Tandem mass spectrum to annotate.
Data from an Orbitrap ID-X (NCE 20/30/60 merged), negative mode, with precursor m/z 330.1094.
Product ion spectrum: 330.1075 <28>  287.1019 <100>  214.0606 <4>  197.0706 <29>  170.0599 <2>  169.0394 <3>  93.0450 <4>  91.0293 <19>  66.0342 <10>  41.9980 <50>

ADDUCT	[M-H]-
FORMULA	C16H17N3O5
GROUPS	amide, alcohol, benzene ring, pyrimidine
SMILES	c1cccc(C(=O)Nc2ccn(C3CC(O)C(CO)O3)c(=O)n2)c1
NAME	N4-Benzoyl-2'-deoxycytidine
